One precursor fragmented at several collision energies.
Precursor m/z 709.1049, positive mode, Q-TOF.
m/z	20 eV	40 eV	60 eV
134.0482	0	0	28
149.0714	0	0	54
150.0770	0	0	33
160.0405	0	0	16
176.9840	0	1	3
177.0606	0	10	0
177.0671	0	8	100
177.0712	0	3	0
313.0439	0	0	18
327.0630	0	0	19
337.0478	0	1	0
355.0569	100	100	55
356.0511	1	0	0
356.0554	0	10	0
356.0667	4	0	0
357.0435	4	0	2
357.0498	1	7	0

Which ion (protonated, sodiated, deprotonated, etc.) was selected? [2M+H]+
Assign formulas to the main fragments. 149.0714 C8H9N2O+
Write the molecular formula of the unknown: C15H12F2N2O4S
Give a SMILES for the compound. c12ccc(NS(=O)(=O)c3ccc(F)cc3F)cc1NC(=O)C(C)O2
